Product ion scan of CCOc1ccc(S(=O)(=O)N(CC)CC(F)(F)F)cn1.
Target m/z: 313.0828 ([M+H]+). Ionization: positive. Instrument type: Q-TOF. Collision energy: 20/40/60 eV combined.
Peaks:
77.026 -> 13 (C5H3N+)
78.034 -> 8 (C5H4N+)
95.037 -> 89 (C5H5NO+)
112.039 -> 12
126.053 -> 21 (C4H7F3N+)
160.007 -> 12 (C5H6NO3S+)
285.052 -> 100 (C9H12F3N2O3S+)
313.083 -> 70 (C11H16F3N2O3S+)
CCS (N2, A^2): 162.1
